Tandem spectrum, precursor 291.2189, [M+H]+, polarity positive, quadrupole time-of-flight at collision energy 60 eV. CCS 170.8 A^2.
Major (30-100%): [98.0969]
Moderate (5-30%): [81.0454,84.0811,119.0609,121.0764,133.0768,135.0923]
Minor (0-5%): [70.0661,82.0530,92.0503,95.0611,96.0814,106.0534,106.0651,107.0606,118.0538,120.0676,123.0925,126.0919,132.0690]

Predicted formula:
C16H26N4O
Structure, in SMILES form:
C1Cc2nccn2CC1CN(C)CC(=O)N1CCCCC1
What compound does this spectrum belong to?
2-[({5H,6H,7H,8H-imidazo[1,2-a]pyridin-6-yl}methyl)(methyl)amino]-1-(piperidin-1-yl)ethan-1-one
